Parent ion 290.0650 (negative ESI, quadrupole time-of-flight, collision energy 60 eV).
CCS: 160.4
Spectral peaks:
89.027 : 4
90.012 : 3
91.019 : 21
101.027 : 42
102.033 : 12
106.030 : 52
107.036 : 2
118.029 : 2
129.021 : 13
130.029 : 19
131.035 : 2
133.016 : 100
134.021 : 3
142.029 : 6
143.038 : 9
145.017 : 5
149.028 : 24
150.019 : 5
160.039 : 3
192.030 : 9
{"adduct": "[M-H]-", "neutral_mass": "291.0718", "precursor_ion": "C12H11F3NO4-", "fragments": "192.030 C9H6NO4-, 143.038 C9H5NO-, 142.029 C9H4NO-, 130.029 C8H4NO-, 101.027 C7H3N-", "formula": "C12H12F3NO4", "rdbe": "6", "groups": "ester; amide; methoxy; benzene ring; trifluoromethyl", "smiles": "c1c(C(=O)OC)ccc(NC(C)=O)c1OCC(F)(F)F"}
